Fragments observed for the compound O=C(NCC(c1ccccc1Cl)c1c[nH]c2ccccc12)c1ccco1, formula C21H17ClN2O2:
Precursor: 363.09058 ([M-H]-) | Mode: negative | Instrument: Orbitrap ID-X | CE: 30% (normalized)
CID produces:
5 to 30%:
251.08067,240.05702,132.04410
over 30%:
254.03642,239.04868,204.08014,110.02379,41.99792 [CNO-]
